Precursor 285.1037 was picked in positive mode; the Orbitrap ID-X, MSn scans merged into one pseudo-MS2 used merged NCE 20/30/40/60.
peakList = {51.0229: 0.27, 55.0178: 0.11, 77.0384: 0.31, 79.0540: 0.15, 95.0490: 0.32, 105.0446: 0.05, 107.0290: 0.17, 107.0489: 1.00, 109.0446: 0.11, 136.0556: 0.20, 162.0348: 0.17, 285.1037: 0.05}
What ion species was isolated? [M+H]+
Elemental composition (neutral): C16H13FN2O2
Identify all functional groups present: amide; phenol; benzene ring; indole; aryl fluoride
Molecular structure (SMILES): O=C(NCc1cccc(O)c1)c1cc2cc(F)ccc2[nH]1
